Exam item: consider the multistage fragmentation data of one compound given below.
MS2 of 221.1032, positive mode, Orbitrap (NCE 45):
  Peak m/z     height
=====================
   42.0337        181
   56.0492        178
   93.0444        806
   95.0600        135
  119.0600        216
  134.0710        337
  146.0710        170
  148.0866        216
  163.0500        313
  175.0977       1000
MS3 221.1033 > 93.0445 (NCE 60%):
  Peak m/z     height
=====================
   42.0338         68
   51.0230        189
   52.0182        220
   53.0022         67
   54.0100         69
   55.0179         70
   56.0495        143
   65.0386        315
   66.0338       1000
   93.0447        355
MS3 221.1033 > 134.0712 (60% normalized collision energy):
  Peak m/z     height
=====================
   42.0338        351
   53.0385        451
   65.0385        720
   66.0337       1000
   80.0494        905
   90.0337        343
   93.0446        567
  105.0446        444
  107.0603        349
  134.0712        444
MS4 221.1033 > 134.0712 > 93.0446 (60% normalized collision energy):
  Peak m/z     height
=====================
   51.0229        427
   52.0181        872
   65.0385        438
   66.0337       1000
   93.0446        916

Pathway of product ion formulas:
C10H13N4O2+ -(C5H8N2O2)-> C5H5N2+
What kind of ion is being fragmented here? [M+H]+. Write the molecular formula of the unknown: C10H12N4O2. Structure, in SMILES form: Cc1nn(C)cc1-c1ccn(CC(=O)O)n1.
